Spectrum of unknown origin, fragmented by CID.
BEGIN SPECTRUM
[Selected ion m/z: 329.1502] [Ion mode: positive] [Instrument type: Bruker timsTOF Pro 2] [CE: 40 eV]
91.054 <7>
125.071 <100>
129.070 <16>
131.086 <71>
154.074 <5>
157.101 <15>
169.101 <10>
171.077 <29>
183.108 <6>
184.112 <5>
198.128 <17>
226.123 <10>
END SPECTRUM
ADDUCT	[M+H]+
FORMULA	C18H20N2O4
SMILES	Cn1c(COC(=O)Cc2ccc3c(c2)CCC3)cc(=O)n(C)c1=O
